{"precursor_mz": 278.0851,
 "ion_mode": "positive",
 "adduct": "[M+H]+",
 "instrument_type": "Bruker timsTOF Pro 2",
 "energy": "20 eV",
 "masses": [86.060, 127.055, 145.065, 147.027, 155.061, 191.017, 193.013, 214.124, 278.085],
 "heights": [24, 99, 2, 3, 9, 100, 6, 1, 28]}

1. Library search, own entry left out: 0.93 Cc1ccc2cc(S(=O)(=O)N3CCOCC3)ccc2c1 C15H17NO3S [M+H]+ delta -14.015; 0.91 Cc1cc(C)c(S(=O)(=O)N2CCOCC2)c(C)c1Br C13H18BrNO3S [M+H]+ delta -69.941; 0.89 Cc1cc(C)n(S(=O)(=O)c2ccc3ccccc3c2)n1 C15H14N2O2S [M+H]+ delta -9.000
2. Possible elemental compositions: C7H15N7OS2 (-0.5 ppm), C6H17ClFN5O2S (+1.0 ppm), C8H14F3NO6 (+1.8 ppm), C14H15NO3S (+2.0 ppm); 28 CHNOPSFCl formulas within 10 ppm
3. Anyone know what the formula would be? C14H15NO3S
4. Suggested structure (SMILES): c1cccc2cc(S(=O)(=O)N3CCOCC3)ccc12
